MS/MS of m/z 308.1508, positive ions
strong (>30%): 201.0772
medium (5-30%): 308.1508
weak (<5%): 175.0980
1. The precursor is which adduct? [M+H]+
2. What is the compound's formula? C17H17N5O
3. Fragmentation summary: 201.0772 C10H9N4O+; 175.0980 C9H11N4+
4. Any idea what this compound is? DDX3-IN-1
5. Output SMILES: Cc1cn(-c2ccc(NC(=O)Nc3ccccc3C)cc2)nn1
6. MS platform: Orbitrap ID-X
7. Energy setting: 30% (normalized)
